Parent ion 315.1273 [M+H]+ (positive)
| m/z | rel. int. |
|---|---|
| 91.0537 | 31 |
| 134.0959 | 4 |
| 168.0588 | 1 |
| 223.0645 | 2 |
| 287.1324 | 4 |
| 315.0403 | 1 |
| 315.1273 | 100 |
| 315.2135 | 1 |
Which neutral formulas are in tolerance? C16H18N4OS (-0.3 ppm), C15H20ClFN2O2 (+0.9 ppm), C17H24Cl2O (-1.3 ppm), C15H22O5S (+3.9 ppm), C11H22O10 (-4.1 ppm); 23 CHNOPSFCl formulas within 5 ppm
MolecularFormula: C16H18N4OS
Which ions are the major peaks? 287.1324 C15H19N4S+; 134.0959 C9H12N+; 91.0537 C7H7+
Any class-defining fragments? 91.0537 = benzyl/tropylium
Detected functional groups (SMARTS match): lactam, benzene ring, piperazine
Can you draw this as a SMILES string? O=C1CN(c2nnc(C3CC3)s2)CCN1Cc1ccccc1
Instrument: Orbitrap ID-X
Collision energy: 20% (normalized)
